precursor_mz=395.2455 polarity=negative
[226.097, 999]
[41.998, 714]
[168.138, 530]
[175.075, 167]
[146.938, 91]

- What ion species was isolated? [M-H]-
- Neutral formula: C23H32N4O2
- What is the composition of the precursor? C23H31N4O2-
- Instrument: Orbitrap ID-X
- CE: NCE 45%
